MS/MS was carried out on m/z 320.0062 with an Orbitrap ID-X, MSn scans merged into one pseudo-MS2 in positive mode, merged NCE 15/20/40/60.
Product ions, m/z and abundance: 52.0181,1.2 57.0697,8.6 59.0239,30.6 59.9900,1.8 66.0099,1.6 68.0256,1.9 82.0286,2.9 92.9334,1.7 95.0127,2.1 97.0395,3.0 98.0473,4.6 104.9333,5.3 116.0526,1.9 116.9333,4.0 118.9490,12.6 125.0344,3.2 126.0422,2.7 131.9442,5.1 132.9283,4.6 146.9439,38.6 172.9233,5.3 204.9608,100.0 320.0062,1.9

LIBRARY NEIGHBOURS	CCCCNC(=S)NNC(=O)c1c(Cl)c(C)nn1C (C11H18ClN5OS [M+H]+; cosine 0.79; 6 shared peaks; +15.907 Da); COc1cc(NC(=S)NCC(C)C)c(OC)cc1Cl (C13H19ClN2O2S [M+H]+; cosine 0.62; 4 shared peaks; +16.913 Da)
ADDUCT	[M+H]+
FORMULA	C10H14BrN3O2S
FRAGMENTS	204.9608 C5H6BrN2O2+; 146.9439 C4H4BrO+; 59.0239 CH3N2O+
DIAGNOSTIC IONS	57.0697 = butyl cation
SMILES	CC(C)CNC(=S)NNC(=O)c1ccc(Br)o1
